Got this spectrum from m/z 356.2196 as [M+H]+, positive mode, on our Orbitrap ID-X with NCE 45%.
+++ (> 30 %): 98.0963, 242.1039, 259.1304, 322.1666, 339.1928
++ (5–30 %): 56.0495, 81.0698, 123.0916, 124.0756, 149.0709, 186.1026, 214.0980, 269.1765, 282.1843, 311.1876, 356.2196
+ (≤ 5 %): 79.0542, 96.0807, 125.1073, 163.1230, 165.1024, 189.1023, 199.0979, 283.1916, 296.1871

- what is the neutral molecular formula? C18H25N7O
- What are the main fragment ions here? 339.1928 C18H23N6O+, 322.1666 C18H20N5O+, 242.1039 C12H12N5O+
- SMILES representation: Cc1ccc(Nc2cc(NC3CCCCC3N)nnc2C(N)=O)nc1C
